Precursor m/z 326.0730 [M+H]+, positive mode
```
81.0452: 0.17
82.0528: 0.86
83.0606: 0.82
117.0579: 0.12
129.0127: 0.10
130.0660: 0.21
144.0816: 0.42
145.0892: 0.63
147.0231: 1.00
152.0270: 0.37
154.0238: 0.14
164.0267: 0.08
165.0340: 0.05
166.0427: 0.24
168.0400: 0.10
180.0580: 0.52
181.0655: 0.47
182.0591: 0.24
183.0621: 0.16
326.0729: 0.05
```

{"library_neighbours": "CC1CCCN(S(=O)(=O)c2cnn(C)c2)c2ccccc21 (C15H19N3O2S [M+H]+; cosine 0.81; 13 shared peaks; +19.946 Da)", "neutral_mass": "325.0652", "formula": "C14H16ClN3O2S", "precursor_ion": "C14H17ClN3O2S+", "smiles": "Cn1cc(S(=O)(=O)N2CCCCc3cc(Cl)ccc32)cn1", "name": "7-chloro-1-[(1-methyl-1H-pyrazol-4-yl)sulfonyl]-2,3,4,5-tetrahydro-1H-1-benzazepine", "instrument": "Bruker timsTOF Pro 2", "collision_energy": "40 eV", "ccs": "176.3"}
